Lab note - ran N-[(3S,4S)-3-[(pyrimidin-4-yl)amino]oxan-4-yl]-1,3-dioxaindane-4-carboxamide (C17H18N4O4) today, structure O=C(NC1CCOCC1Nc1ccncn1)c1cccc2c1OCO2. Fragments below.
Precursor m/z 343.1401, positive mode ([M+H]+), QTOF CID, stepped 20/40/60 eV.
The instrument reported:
peak(83.0497, 5) peak(96.0563, 13) peak(108.0561, 9) peak(121.0289, 3) peak(122.0718, 4) peak(148.0875, 4) peak(149.0238, 63) peak(150.0667, 4) peak(160.0873, 2) peak(178.0979, 18) peak(325.1303, 11) peak(343.1421, 100)
Collision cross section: 184.8
